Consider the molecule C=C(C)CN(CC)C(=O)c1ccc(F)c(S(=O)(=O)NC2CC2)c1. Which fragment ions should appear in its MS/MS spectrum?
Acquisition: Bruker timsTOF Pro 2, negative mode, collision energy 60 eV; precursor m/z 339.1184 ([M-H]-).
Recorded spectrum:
# Minor, up to 5%
64.9721 [HO2S-] / 82.9637 / 89.0301 / 94.0224 [C6H3F-] / 96.0454 [C5H6NO-] / 102.0360 / 124.0782 / 128.0529 / 129.0605 / 144.0466 / 146.0606 [C9H8NO-] / 172.0776
# Moderate, 5 to 30%
63.9643 [O2S-] / 89.0264 / 95.0304 [C6H4F-] / 128.0498 / 131.0379 / 171.0680 [C11H9NO-]
# Major, over 30%
160.0768 [C10H10NO-] / 200.1083 [C13H14NO-]
Collision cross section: 178.3
